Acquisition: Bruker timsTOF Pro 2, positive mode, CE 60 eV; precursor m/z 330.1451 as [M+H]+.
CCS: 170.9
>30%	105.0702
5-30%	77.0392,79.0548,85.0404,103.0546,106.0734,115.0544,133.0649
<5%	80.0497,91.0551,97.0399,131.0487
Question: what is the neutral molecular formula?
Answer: C17H19N3O4
Question: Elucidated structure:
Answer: O=C(Cc1ccc2c(c1)COC2)NC1COCC1Oc1cn[nH]c1
